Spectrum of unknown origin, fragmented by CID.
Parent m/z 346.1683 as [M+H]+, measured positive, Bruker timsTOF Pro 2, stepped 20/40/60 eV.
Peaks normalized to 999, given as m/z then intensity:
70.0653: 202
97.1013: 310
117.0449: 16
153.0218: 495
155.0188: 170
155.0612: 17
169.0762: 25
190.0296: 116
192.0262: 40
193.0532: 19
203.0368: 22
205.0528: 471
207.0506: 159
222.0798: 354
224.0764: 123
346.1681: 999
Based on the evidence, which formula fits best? C19H24ClN3O. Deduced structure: CC1CCCC(C(=O)N2CCCC2c2nc3cc(Cl)ccc3[nH]2)C1.
